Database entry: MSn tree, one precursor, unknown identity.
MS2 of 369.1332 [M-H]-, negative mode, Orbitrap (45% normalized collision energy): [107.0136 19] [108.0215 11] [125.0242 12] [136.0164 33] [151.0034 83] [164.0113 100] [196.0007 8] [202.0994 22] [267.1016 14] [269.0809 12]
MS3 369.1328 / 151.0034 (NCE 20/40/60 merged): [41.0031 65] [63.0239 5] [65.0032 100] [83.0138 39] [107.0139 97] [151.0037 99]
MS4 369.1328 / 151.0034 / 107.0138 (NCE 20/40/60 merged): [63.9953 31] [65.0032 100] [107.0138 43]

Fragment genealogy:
C21H21O6-, minus C14H18O2 gives C7H3O4-, minus CO2 gives C6H3O2-
Formula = C21H22O6
Class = Phenylpropanoids and polyketides > Flavonoids > Flavans
Name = 5'-Prenylhomoeriodictyol
Smiles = COc1cc(C2CC(=O)c3c(O)cc(O)cc3O2)cc(CC=C(C)C)c1O
Main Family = Fabaceae
